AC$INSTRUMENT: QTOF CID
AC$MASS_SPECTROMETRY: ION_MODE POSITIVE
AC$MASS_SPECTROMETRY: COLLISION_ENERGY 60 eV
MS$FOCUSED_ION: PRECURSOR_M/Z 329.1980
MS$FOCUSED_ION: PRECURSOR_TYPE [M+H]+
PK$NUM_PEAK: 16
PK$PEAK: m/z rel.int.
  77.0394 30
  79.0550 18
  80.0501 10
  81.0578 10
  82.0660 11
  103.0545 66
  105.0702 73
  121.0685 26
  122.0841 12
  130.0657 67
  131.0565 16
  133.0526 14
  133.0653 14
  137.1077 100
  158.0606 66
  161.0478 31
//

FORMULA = C18H24N4O2
NAME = 7-hydroxy-N-[2-(1,3,5-trimethyl-1H-pyrazol-4-yl)ethyl]-1,2,3,4-tetrahydroisoquinoline-2-carboxamide
SMILES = Cc1nn(C)c(C)c1CCNC(=O)N1CCc2ccc(O)cc2C1
